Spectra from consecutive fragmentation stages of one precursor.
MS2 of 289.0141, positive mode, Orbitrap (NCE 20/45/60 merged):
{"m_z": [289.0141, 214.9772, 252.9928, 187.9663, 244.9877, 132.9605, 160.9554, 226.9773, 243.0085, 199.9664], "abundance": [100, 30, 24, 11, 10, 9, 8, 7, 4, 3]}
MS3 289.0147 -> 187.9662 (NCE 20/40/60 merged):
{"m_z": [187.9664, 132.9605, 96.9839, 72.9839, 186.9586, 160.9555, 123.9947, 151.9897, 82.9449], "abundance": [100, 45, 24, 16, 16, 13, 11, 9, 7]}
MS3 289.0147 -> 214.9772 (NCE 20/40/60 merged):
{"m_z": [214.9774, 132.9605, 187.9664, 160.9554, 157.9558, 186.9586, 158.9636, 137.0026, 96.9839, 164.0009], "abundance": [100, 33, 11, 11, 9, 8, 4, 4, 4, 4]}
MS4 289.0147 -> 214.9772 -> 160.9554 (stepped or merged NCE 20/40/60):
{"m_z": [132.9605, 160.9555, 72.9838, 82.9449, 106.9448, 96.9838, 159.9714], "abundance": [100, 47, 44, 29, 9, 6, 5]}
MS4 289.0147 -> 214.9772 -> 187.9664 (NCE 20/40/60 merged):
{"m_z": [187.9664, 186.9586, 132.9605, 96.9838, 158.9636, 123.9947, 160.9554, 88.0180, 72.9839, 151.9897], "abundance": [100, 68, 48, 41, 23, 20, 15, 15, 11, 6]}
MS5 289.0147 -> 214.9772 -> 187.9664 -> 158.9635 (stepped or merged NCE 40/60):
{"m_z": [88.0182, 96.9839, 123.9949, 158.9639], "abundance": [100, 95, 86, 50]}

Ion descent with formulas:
C11H11Cl2N2O3+ -(C4H7NO2)-> C7H4Cl2NO+
C11H11Cl2N2O3+ -(C3H6O2)-> C8H5Cl2N2O+ -(C2H2N2)-> C6H3Cl2O+
C11H11Cl2N2O3+ -(C3H6O2)-> C8H5Cl2N2O+ -(CHN)-> C7H4Cl2NO+ -(CHO)-> C6H3Cl2N+
ADDUCT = [M+H]+
FORMULA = C11H10Cl2N2O3
NAME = 1-(5,7-dichloro-1,3-benzoxazol-2-yl)pyrrolidine-3,4-diol
SMILES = OC1CN(c2nc3cc(Cl)cc(Cl)c3o2)CC1O
